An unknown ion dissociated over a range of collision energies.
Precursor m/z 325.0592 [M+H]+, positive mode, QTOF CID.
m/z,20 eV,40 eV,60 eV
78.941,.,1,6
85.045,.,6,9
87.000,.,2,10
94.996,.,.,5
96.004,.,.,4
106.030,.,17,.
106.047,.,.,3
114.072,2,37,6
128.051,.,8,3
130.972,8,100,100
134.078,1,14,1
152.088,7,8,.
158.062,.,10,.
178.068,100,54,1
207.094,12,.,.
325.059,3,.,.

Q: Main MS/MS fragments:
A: 207.094 C8H13F2N2O2+, 178.068 C7H10F2NO2+, 134.078 C6H10F2N+, 114.072 C6H9FN+
Q: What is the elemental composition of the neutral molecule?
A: C12H15ClF2N2O2S
Q: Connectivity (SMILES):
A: O=C(NCc1ccc(Cl)s1)N1CCC(F)(F)C(CO)C1
